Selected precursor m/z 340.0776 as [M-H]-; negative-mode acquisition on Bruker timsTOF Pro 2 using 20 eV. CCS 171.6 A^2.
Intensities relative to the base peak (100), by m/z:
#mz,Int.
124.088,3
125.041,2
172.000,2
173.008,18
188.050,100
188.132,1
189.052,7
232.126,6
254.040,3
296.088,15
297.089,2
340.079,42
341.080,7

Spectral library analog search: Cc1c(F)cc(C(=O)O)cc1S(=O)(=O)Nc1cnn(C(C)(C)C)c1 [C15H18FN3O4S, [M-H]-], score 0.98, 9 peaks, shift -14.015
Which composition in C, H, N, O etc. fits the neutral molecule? C14H16FN3O4S
What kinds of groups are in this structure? carboxylic acid, sulfonamide, benzene ring, pyrazole, aryl fluoride
Identify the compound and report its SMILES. CCCn1cc(NS(=O)(=O)c2cc(C(=O)O)cc(F)c2C)cn1
Name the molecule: 3-fluoro-4-methyl-5-[(1-propyl-1H-pyrazol-4-yl)sulfamoyl]benzoic acid
